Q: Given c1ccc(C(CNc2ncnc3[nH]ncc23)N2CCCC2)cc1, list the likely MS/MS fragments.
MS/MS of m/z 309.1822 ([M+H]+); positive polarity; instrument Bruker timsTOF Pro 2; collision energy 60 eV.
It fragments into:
mz,intensity,formula
103.0543,100,C8H7+
77.0385,62,C6H5+
119.0357,62,C5H3N4+
120.0808,44,C8H10N+
118.0656,44,C8H8N+
119.0731,33,C8H9N+
91.0544,29,C7H7+
136.0619,26,C5H6N5+
209.0839,17,
106.0404,13,
109.0511,13,
128.0501,13,C9H6N+
Collision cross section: 172.6
